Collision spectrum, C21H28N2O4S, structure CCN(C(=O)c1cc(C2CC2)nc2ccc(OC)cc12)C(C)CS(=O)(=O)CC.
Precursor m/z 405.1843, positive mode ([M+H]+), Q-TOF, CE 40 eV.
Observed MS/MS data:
mzs = { 198.0921, 199.0994, 212.1074, 213.1154, 226.0870, 226.1232, 240.1386, 241.1432, 255.1132, 269.1285, 269.1651, 271.1446, 283.1444, 283.1794, 297.1599, 405.1844 };
intensities = { 22, 36, 8, 100, 33, 42, 20, 10, 4, 3, 4, 36, 34, 4, 9, 61 };
label = ["C13H12NO+", "", "", "", "C14H12NO2+", "", "", "", "C15H15N2O2+", "C16H17N2O2+", "C17H21N2O+", "C16H19N2O2+", "C17H19N2O2+", "C18H23N2O+", "C18H21N2O2+", "C21H29N2O4S+"]
CCS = 195.1
